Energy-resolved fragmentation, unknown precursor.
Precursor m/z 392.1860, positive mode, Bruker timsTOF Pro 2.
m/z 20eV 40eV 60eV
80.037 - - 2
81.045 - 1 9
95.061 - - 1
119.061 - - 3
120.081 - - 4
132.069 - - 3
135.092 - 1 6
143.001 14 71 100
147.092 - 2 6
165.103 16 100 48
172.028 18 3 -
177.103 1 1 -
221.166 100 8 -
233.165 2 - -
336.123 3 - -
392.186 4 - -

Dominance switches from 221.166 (C13H21N2O+) to 143.001 (C5H4ClN2O+) across the collision energy range.
Question: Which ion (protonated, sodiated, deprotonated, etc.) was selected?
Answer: [M+H]+
Question: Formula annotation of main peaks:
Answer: 221.166 C13H21N2O+; 172.028 C6H7ClN3O+; 165.103 C9H13N2O+; 143.001 C5H4ClN2O+
Question: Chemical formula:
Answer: C19H26ClN5O2
Question: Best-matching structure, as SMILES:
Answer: Cn1cc(Cl)c(C(=O)N2CC3(CCOCC3)C2c2cnn(C(C)(C)C)c2)n1
